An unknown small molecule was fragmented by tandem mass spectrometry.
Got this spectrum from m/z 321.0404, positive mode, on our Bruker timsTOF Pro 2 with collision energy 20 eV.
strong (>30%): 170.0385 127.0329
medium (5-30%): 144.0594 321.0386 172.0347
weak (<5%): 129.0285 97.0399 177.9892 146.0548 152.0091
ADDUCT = [M+H]+
PRECURSOR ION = C9H11F2N6OS2+
FORMULA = C9H10F2N6OS2
GROUPS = aniline nitrogen; urea; thiazole
SMILES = CNc1nc(CNC(=O)Nc2nnc(C(F)F)s2)cs1
